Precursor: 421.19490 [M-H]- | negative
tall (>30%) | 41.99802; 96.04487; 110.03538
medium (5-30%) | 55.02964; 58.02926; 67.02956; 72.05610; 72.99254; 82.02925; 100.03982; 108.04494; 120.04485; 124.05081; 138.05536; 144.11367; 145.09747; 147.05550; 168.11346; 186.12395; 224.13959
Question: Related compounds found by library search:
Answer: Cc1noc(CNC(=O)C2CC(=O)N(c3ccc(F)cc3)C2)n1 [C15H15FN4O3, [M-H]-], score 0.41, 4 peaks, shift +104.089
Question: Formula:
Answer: C17H26N8O5
Question: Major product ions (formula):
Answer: 110.03538 C4H4N3O-; 96.04487 C5H6NO-; 41.99802 CNO-
Question: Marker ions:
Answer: 41.99802 = cyanate
Question: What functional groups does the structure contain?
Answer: carboxylic acid, amide, primary amine, guanidine, pyrimidine
Question: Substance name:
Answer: Blasticidin S
Question: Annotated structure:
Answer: CN(CCC(N)CC(=O)NC1C=CC(n2ccc(N)nc2=O)OC1C(=O)O)C(=N)N
Question: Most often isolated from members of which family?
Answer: Streptomycetaceae
Question: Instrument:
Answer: Orbitrap ID-X
Question: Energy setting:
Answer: NCE 60%
